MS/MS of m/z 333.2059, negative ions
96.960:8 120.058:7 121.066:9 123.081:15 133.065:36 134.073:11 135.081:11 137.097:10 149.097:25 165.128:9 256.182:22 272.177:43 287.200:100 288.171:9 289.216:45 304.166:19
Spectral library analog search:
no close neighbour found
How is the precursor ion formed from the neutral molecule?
[M-H]-
What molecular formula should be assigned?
C20H30O4
Please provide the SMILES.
CC1C2=CC(=O)OC2(O)CC2C1CCC1C(C)(C)CCC(O)C21C
Which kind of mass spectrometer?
Orbitrap ID-X
Which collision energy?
NCE 60%
